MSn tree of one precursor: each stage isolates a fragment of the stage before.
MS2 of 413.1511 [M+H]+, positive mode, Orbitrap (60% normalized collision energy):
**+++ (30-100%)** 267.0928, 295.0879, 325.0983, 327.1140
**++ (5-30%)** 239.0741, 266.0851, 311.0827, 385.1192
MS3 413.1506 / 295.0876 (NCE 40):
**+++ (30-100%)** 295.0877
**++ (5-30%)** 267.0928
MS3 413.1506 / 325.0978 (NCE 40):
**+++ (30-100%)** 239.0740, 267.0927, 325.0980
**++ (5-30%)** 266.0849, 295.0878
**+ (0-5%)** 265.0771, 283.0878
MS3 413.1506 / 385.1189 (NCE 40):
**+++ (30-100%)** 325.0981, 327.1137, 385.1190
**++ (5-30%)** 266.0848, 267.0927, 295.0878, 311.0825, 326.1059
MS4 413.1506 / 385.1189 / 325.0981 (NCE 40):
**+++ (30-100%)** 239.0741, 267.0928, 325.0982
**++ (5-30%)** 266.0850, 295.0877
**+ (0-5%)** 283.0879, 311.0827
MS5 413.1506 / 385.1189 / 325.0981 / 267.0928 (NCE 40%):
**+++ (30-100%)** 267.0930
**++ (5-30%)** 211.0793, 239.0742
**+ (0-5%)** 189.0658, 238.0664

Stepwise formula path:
C22H22FN2O5+, minus C5H10O3 gives C17H12FN2O2+
C22H22FN2O5+, minus C4H8O2 gives C18H14FN2O3+
C22H22FN2O5+, minus C2H4 gives C20H18FN2O5+, minus C2H4O2 gives C18H14FN2O3+, minus C2H2O2 gives C16H12FN2O+
Formula	C22H21FN2O5
Smiles	O=C(COc1cc(-c2ccc(F)cc2)nc2ccc(NC(=O)COC)cc12)OCC
Name	ETHYL 2-{[2-(4-FLUOROPHENYL)-6-(2-METHOXYACETAMIDO)QUINOLIN-4-YL]OXY}ACETATE
